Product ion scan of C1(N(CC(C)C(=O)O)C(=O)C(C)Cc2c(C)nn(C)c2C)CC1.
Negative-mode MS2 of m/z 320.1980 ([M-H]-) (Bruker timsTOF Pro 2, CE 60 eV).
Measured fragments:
85.066 11
94.065 7 = C6H8N-
107.060 4 = C6H7N2-
109.076 38 = C6H9N2-
112.076 22 = C6H10NO-
119.062 7
133.065 9 = C9H9O-
134.058 9
162.079 100 = C9H10N2O-
177.104 46 = C10H13N2O-
